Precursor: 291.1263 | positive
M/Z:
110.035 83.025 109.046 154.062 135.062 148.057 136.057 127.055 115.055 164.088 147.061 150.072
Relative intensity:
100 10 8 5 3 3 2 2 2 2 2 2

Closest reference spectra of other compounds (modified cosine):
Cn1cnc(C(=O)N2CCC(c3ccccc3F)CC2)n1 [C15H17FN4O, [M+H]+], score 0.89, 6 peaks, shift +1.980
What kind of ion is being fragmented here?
[M+H]+
Computed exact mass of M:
290.1179
Formulas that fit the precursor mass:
C16H19ClN2O (+1.5 ppm), C12H20FN2O3P (-1.8 ppm), C14H15FN4O2 (+3.9 ppm), C10H20F2O7 (+4.5 ppm), C11H19ClF4N2 (+6.0 ppm); 30 CHNOPSFCl formulas within 10 ppm
Suggest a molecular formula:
C14H15FN4O2
Composition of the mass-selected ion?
C14H16FN4O2+
Label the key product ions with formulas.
154.062 C6H8N3O2+, 148.057 C9H7FN+, 135.062 C9H8F+, 110.035 C4H4N3O+, 109.046 C7H6F+
What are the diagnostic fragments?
109.046 = fluorobenzyl
Predicted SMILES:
Cn1ncc(C(=O)N2CCOC(c3ccccc3F)C2)n1
What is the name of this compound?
2-(2-fluorophenyl)-4-(2-methyl-2H-1,2,3-triazole-4-carbonyl)morpholine
Which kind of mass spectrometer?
Bruker timsTOF Pro 2
Collision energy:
40 eV
Collision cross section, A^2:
162.9
